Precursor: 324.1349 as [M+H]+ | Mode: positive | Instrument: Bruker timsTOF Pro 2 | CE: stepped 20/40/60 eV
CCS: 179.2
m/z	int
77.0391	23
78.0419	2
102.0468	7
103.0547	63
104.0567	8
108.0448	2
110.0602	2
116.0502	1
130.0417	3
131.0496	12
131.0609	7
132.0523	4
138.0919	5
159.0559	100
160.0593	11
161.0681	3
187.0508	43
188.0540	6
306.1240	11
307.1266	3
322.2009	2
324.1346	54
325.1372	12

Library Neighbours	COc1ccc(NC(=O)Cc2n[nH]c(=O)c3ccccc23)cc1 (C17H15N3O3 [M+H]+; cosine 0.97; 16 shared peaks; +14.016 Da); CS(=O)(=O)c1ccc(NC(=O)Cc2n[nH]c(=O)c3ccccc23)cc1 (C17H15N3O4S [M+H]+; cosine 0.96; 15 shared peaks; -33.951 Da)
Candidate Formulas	C18H17N3O3 (+2.0 ppm), C16H22NO4P (-3.2 ppm), C15H21N3O3S (-8.5 ppm); 42 CHNOPSFCl formulas within 10 ppm
Formula	C18H17N3O3
Fragments	187.0508 C10H7N2O2+; 159.0559 C9H7N2O+; 103.0547 C8H7+
Diagnostic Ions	77.0391 = phenyl
Groups	amide, benzene ring
Name	N-(4-ethoxyphenyl)-2-(4-oxo-3,4-dihydrophthalazin-1-yl)acetamide
Smiles	c1(=O)[nH]nc(CC(=O)Nc2ccc(OCC)cc2)c2ccccc12
